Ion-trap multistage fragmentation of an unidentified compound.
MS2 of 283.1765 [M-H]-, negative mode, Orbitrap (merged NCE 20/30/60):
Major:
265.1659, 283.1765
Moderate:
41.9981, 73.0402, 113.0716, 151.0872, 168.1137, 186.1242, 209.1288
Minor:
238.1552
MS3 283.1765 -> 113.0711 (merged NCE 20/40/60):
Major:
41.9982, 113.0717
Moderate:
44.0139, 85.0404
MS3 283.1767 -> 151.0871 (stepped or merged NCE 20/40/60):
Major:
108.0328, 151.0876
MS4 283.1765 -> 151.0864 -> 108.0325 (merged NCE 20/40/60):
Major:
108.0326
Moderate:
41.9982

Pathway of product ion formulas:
C13H23N4O3- -(C8H14N2O2)-> C5H9N2O-
C13H23N4O3- -(C5H12N2O2)-> C8H11N2O-
Provide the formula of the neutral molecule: C13H24N4O3. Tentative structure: CC(C)CC(NC(=O)C1CCCN1)C(=O)NCC(N)=O. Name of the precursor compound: Melanostatin.
